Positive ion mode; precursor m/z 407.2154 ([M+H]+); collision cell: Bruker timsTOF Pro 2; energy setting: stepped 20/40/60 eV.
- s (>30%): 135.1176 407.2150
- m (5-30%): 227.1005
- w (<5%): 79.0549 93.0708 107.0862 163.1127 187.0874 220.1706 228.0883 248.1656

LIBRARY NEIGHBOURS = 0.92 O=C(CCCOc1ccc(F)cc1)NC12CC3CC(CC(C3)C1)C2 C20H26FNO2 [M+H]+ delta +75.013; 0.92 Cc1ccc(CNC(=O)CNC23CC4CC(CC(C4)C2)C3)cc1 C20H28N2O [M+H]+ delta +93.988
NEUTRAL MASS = 406.2068
CANDIDATE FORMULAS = C13H33F2N6O2PS (-2.5 ppm), C22H28F2N2O3 (+3.3 ppm), C23H35O2PS (-3.5 ppm), C24H35ClOS (-3.9 ppm), C17H27ClN10 (-6.8 ppm); 91 CHNOPSFCl formulas within 10 ppm
FORMULA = C22H28F2N2O3
SMILES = O=C(CCCNC(=O)C12CC3CC(CC(C3)C1)C2)Nc1ccccc1OC(F)F
